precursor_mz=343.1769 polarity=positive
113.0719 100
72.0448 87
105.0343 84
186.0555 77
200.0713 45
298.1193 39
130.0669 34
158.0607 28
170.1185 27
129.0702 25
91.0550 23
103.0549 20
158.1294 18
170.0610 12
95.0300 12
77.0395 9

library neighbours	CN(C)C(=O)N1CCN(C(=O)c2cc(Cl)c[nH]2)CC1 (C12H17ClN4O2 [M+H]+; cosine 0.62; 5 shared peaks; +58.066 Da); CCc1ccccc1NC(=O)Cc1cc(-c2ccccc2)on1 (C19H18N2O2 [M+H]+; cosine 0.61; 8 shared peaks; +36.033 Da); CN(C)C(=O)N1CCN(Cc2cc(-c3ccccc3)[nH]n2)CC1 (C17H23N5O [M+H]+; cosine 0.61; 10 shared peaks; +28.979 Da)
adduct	[M+H]+
candidate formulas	C15H31FO3S2 (-0.7 ppm), C11H22N10OS (-0.7 ppm), C18H22N4O3 (+1.3 ppm), C14H28ClFN2O4 (-7.4 ppm); 49 CHNOPSFCl formulas within 10 ppm
formula	C18H22N4O3
fragments	298.1193 C16H16N3O3+, 200.0713 C12H10NO2+, 186.0555 C11H8NO2+, 113.0719 C5H9N2O+, 72.0448 C3H6NO+
neutral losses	C2H7N (dimethylamine or ethylamine) to 298.1193
diagnostic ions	77.0395 = phenyl
smiles	CN(C)C(=O)N1CCN(C(=O)Cc2cc(-c3ccccc3)on2)CC1
name	N,N-dimethyl-4-[2-(5-phenyl-1,2-oxazol-3-yl)acetyl]piperazine-1-carboxamide
instrument	Bruker timsTOF Pro 2
collision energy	40 eV
ccs	179.5
